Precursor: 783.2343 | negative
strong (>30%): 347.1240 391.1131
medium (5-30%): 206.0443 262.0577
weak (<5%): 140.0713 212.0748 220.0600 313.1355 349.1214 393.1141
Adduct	[2M-H]-
Formula	C19H21FN2O4S
Fragments	391.1131 C19H20FN2O4S-; 206.0443 C11H9FNS-
Rdbe	10
Smiles	O1CCC(N(CC(=O)O)C(=O)c2sc(Cc3ccc(F)cc3)nc2C)CC1
Instrument	Bruker timsTOF Pro 2
Collision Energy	40 eV
Ccs	268.5
